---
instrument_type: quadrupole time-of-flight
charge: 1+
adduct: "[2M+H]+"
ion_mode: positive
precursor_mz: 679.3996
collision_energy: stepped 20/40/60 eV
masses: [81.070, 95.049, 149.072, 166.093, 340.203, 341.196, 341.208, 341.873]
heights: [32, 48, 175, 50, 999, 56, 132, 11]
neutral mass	339.1947
formula	C20H25N3O2
rdbe	10
groups	amide, benzene ring, pyrazole
smiles	c1ccccc1OC1CCC(NC(=O)c2cc3n(n2)CCCC3)CC1
